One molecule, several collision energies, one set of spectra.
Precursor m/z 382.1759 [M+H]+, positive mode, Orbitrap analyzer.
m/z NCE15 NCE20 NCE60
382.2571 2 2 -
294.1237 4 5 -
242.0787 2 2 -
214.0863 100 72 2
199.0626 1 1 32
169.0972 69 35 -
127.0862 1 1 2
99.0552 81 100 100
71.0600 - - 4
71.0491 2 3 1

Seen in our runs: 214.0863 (C13H12NO2+) tops the low-energy scan, 99.0552 (C4H7N2O+) tops the high-energy scan.
FRAGMENTS	214.0863 C13H12NO2+; 199.0626 C12H9NO2+; 169.0972 C8H13N2O2+; 99.0552 C4H7N2O+
FORMULA	C21H23N3O4
SMILES	COc1cc2c(cc1NC(=O)CC(C)=NNC(=O)C(C)C)oc1ccccc12
